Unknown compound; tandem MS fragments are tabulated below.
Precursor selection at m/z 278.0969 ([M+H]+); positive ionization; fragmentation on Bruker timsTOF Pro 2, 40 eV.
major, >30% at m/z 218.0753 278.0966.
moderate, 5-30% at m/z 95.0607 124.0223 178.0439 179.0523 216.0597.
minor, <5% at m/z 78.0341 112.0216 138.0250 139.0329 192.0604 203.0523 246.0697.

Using [M+H]+, the arithmetic 278.0969 - 1.0073 gives 277.0896 Da for M.
formula_candidates=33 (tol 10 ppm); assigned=C13H15N3O2S; error=+4.1 ppm; rdbe=8
Fragment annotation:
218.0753 C11H12N3S+, loss of C2H4O2
216.0597 C11H10N3S+, loss of C2H6O2
178.0439 C8H8N3S+, loss of C5H8O2
Suggested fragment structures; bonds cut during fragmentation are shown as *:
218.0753 *C1CCn2c(nnc2-c2ccc(C)s2)C1
216.0597 *C1CCn2c(nnc2-c2ccc(C)s2)C1
Record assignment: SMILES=COC(=O)C1CCn2c(nnc2-c2ccc(C)s2)C1; formula=C13H15N3O2S
